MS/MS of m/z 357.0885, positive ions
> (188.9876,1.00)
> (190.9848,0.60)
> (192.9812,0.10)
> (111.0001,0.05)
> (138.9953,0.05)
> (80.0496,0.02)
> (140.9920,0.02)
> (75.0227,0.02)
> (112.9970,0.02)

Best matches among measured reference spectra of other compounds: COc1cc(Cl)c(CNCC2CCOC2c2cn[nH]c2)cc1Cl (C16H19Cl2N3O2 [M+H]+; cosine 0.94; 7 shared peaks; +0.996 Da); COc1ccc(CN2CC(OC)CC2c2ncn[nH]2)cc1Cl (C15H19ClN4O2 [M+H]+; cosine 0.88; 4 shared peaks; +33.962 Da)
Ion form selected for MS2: [M+H]+
Which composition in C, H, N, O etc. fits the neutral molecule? C15H18Cl2N4O2
What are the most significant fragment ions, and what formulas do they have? 188.9876 C8H7Cl2O+, 138.9953 C7H4ClO+, 111.0001 C6H4Cl+
Propose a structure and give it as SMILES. c1(CN2CC(OC)C(c3c[nH]nn3)C2)cc(Cl)c(OC)cc1Cl
Instrument: Bruker timsTOF Pro 2
Energy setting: 40 eV
CCS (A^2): 180.9
